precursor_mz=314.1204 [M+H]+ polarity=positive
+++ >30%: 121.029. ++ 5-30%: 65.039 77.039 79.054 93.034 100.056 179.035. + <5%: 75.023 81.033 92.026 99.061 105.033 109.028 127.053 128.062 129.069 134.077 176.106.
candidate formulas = C15H17F2NO4 (+1.8 ppm), C12H22Cl2FN3O (+2.3 ppm), C15H18ClF2N3 (-8.3 ppm); 43 CHNOPSFCl formulas within 10 ppm
formula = C15H17F2NO4
fragments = 179.035 C9H7O4+; 121.029 C7H5O2+; 93.034 C6H5O+; 79.054 C6H7+; 77.039 C6H5+
smiles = C1(C(F)F)CCN(C(=O)c2ccc(OCC(=O)O)cc2)CC1
instrument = Bruker timsTOF Pro 2
collision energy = 60 eV
ccs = 173.4
